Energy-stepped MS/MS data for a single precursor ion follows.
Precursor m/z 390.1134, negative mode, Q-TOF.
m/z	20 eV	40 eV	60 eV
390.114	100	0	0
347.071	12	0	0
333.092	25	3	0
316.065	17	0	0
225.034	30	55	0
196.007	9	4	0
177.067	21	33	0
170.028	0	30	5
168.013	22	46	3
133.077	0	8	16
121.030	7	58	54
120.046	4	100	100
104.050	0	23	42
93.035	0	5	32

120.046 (C7H6NO-) becomes the base peak at high energy, while 390.114 (C18H20N3O5S-) holds that role at low energy.
Which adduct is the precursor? [M-H]-
Label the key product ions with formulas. 347.071 C16H15N2O5S-; 333.092 C16H17N2O4S-; 316.065 C16H14NO4S-; 225.034 C9H9N2O3S-; 177.067 C9H9N2O2-; 170.028 C7H8NO2S-; 168.013 C7H6NO2S-; 133.077 C8H9N2-
Which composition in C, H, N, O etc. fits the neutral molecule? C18H21N3O5S
Structural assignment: CNS(=O)(=O)c1ccc(CNC(=O)N(C)Cc2ccc3c(c2)OCO3)cc1
